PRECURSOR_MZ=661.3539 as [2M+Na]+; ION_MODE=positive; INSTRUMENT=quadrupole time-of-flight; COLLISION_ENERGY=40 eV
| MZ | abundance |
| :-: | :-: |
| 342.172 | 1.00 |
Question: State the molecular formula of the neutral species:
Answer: C15H29NO4S
Question: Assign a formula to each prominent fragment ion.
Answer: 342.172 C15H29NNaO4S+
Question: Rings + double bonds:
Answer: 2
